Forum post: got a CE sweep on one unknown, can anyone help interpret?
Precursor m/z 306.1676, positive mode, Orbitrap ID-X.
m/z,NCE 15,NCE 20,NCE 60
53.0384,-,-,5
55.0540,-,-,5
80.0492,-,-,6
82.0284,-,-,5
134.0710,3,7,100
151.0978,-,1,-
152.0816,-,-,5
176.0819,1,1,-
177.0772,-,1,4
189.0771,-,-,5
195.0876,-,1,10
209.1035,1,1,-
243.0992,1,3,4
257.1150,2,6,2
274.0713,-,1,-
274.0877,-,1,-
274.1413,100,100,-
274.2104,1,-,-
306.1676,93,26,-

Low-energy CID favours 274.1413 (C12H16N7O+), whereas high-energy CID favours 134.0710 (C7H8N3+).
adduct	[M+H]+
fragments	274.1413 C12H16N7O+, 195.0876 C8H11N4O2+, 134.0710 C7H8N3+
formula	C13H19N7O2
smiles	COCc1nc2n(n1)CC(NC(=O)Nc1cnn(C)c1)CC2
